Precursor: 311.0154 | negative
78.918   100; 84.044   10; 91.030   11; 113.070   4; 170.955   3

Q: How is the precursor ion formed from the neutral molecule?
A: [M-H]-
Q: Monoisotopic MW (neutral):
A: 312.0222
Q: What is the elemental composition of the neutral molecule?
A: C11H13BrN4O2
Q: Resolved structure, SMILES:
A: CC1C(=O)NCCN1C(=O)Nc1ccncc1Br
Q: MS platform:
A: Bruker timsTOF Pro 2
Q: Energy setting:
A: 60 eV
Q: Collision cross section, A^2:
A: 171.2
